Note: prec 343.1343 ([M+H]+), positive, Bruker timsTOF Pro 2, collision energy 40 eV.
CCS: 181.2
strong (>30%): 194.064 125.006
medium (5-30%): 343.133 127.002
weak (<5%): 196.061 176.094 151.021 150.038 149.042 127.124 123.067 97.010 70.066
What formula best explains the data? C16H18N6OS
Molecular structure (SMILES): Cc1nc2cncc(N3CCN(C(=O)c4ccc(C)s4)CC3)n2n1
